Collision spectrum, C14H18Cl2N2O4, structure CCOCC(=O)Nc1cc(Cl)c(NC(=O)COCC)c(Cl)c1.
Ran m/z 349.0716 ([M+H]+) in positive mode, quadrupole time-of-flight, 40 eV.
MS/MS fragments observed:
> 30 %: 154.030,166.030,182.024,187.991,189.000,201.000,275.033. 5–30 %: 160.980,161.988,173.990,176.999,182.033,189.994,200.996,201.007,201.970,263.035.
CCS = 184.5
